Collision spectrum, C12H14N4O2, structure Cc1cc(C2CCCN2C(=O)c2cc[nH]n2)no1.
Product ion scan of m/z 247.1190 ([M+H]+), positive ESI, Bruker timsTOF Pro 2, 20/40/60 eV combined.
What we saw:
m/z             norm. int. %
70.0654         35
95.0243         100
136.0764        8
153.1024        14
164.0823        45
247.1192        14
Collision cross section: 150.2
